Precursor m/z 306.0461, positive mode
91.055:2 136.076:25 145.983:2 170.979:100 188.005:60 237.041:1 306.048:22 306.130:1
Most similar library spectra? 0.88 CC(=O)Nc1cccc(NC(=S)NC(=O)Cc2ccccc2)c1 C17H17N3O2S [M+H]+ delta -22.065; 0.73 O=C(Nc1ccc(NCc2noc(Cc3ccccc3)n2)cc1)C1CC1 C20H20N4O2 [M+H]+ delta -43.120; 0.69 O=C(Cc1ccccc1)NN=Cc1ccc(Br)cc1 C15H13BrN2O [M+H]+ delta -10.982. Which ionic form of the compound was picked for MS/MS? [M+H]+. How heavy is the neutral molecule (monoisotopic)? 305.0390. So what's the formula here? C14H12ClN3OS. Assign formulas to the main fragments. 136.076 C8H10NO+. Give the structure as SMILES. O=C(Cc1ccccc1)NC(=S)Nc1ccc(Cl)cn1. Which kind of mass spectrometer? Orbitrap ID-X. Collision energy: NCE 15.
